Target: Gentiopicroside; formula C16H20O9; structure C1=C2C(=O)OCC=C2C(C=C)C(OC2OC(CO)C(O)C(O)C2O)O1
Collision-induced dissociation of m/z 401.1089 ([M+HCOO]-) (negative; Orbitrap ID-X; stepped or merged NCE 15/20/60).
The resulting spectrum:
44.9978 100 CHO2-
179.0558 56 C6H11O6-
89.0241 43 C3H5O3-
59.0134 31 C2H3O2-
401.1073 26
119.0348 18 C4H7O4-
71.0135 10 C3H3O2-
161.0454 10 C6H9O5-
